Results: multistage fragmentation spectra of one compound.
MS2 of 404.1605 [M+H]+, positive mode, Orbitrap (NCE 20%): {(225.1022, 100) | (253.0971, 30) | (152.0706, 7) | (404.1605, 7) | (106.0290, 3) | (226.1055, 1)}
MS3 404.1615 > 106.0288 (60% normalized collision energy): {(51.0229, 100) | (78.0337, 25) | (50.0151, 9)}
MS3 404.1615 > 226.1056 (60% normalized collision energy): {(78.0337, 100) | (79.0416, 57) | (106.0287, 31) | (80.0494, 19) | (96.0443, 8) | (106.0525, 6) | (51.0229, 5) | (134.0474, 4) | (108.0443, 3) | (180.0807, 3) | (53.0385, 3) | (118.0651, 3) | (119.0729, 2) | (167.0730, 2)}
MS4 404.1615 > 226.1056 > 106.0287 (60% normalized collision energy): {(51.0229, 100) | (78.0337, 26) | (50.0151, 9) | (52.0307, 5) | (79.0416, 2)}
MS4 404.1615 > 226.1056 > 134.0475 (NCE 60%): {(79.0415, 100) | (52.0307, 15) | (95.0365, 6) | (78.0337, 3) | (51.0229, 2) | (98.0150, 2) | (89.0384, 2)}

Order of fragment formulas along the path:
C23H22N3O4+ -(C17H18N2O3)-> C6H4NO+
Q: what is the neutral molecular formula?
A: C23H21N3O4
Q: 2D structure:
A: O=C(NC(Cc1ccccc1)C(=O)Nc1ccc2c(c1)OCCO2)c1cccnc1
